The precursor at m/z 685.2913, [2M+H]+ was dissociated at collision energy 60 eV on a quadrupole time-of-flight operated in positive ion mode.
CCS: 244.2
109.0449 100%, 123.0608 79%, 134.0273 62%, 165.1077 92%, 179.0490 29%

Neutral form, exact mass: 342.1413
Which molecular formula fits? C16H23FN2O3S
Give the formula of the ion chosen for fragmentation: C32H47F2N4O6S2+
Note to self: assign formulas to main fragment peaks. 165.1077 C11H14F+; 134.0273 C4H8NO2S+; 109.0449 C7H6F+
Putative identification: 2-(1,1-dioxo-1lambda6,2-thiazolidin-2-yl)-N-[1-(4-fluorophenyl)-2,2-dimethylpropyl]acetamide
Structure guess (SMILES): CC(C)(C)C(NC(=O)CN1CCCS1(=O)=O)c1ccc(F)cc1
